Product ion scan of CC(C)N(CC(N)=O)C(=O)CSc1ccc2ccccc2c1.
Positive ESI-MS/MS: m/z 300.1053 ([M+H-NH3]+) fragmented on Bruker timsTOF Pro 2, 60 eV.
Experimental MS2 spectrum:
72.0805;16
115.0546;10
127.0549;13
128.0624;47
129.0700;100
141.0713;2
159.0250;2
171.0258;22
172.0338;17
173.0417;34
